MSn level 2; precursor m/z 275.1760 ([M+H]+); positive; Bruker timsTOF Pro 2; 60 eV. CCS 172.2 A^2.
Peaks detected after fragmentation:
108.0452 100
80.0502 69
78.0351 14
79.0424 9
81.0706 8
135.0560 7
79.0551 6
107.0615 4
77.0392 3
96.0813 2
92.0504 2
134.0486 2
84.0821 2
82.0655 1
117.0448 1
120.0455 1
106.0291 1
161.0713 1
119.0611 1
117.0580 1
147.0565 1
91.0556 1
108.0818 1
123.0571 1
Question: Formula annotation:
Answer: C16H22N2O2
Question: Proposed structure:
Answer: c1ncccc1C(=O)N1CC(C)(C)OC2(CCCC2)C1
